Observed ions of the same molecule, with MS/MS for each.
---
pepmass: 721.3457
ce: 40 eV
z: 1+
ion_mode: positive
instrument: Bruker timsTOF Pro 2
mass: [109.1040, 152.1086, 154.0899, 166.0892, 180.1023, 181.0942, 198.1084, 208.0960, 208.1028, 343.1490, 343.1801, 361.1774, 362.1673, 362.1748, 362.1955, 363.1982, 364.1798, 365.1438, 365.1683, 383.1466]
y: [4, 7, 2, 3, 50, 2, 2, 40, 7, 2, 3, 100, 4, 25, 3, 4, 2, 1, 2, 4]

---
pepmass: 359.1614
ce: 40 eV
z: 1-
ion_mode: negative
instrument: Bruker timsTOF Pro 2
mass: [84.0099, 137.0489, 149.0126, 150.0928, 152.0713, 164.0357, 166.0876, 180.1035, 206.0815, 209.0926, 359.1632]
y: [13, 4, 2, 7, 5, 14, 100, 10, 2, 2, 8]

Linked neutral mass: 360.1692 from 721.3457 as [2M+H]+; 360.1687 from 359.1614 as [M-H]-
FORMULA	C19H24N2O5
FRAGMENTS	from the [2M+H]+ precursor, 361.1774 C19H25N2O5+, 208.0960 C11H14NO3+, 180.1023 C10H14NO2+, 152.1086 C9H14NO+
SMILES	COc1cc(NC(=O)CN2C(=O)CC3(CCCCC3)C2=O)cc(OC)c1
